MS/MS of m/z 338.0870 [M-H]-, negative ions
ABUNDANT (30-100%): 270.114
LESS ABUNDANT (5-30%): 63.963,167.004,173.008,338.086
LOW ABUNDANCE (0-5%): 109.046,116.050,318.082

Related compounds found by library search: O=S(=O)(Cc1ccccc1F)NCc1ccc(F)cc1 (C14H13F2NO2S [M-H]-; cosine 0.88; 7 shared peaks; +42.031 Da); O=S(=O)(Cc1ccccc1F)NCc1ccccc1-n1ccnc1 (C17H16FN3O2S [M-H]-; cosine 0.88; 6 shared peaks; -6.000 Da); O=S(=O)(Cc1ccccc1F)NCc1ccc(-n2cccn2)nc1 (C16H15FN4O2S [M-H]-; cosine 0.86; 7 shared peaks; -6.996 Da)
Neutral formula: C16H18FNO4S
Write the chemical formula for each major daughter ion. 173.008 C7H6FO2S-; 167.004 C7H5NO2S-; 116.050 C8H6N-; 109.046 C7H6F-; 63.963 O2S-
Substructure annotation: methoxy, sulfonamide, benzene ring, aryl fluoride
Output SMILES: COc1ccc(OC)c(CNS(=O)(=O)Cc2ccccc2F)c1
Name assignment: N-[(2,5-dimethoxyphenyl)methyl]-1-(2-fluorophenyl)methanesulfonamide
Which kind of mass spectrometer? Bruker timsTOF Pro 2
CE: 20 eV
CCS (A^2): 176.9
